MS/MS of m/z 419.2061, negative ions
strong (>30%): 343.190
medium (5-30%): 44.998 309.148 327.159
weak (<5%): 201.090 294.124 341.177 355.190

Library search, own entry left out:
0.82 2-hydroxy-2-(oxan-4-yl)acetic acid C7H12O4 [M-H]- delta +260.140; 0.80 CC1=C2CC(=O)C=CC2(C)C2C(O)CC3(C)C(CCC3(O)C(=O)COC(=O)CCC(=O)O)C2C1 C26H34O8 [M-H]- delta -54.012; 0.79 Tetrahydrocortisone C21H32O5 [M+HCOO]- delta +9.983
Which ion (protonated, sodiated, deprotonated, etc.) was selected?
[M+HCOO]-
Possible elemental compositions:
C23H31FOS (-0.2 ppm), C20H29F3O3 (+2.7 ppm), C26H30S (+2.9 ppm), C22H30O5 (-3.8 ppm); 26 CHNOPSFCl formulas within 5 ppm
What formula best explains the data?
C22H30O5
Assigned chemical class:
Hydroxysteroids
Inferred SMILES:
C1C(C)C2=CC(=O)C=CC2(C)C2C(O)CC3(C)C(CCC3(O)C(=O)CO)C12
Which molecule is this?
methylprednisolone
Instrument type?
Orbitrap ID-X
Collision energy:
30% (normalized)
